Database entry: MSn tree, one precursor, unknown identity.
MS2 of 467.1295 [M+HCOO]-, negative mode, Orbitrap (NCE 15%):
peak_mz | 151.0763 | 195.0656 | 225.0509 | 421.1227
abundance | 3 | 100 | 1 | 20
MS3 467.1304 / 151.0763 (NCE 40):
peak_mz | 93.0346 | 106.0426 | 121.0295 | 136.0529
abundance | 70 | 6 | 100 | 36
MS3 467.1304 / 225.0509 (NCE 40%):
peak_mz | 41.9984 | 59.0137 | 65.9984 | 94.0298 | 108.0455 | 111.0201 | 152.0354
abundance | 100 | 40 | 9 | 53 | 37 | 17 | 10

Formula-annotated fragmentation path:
C20H23N2O11-, minus C11H12N2O9 gives C9H11O2-
C20H23N2O11-, minus C11H14O6 gives C9H9N2O5-
formula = C19H22N2O9
name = kipukasin E
smiles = COc1cc(C)c(C(=O)OC2C(O)C(CO)OC2n2ccc(=O)[nH]c2=O)c(OC)c1
